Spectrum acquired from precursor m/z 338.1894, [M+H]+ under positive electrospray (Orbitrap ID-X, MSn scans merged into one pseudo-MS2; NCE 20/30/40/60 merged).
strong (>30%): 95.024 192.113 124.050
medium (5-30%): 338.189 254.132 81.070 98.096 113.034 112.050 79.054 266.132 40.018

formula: C17H27N3O2S
precursor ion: C17H28N3O2S+
smiles: n1c(C(=O)N2CCCCC(SCC)C2)ccn1C1CCOCC1
